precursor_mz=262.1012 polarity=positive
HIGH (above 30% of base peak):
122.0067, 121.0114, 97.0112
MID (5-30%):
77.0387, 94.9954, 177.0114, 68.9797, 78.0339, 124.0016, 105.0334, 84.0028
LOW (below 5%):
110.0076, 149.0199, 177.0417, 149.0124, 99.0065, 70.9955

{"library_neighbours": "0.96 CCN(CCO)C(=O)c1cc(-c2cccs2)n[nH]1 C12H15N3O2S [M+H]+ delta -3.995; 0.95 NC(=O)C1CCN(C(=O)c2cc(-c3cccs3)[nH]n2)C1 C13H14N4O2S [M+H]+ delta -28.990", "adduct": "[M+H]+", "candidate_formulas": "C13H15N3OS (+1.3 ppm), C10H16FN3O2S (-3.1 ppm), C10H13F6N (-5.0 ppm); 24 CHNOPSFCl formulas within 10 ppm", "formula": "C13H15N3OS", "smiles": "CC(NC(=O)c1cc(-c2cccs2)n[nH]1)C1CC1", "instrument": "Bruker timsTOF Pro 2", "collision_energy": "60 eV", "ccs": "160.6"}
